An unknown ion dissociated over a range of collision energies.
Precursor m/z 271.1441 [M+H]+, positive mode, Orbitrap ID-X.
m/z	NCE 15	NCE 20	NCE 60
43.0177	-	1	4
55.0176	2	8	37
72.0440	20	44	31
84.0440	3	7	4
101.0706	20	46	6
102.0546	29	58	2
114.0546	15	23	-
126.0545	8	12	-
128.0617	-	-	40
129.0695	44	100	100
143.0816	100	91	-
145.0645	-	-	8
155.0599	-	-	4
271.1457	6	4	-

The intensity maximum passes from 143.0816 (C6H11N2O2+) at low energy to 129.0695 (C10H9+) at high energy.
fragments	143.0816 C6H11N2O2+, 129.0695 C10H9+, 128.0617 C10H8+, 126.0545 C6H8NO2+, 114.0546 C5H8NO2+, 101.0706 C4H9N2O+, 72.0440 C3H6NO+, 55.0176 C3H3O+
formula	C16H18N2O2
smiles	N1(C(=O)C2CN(C(C)=O)C2)C2CCC1c1ccccc12
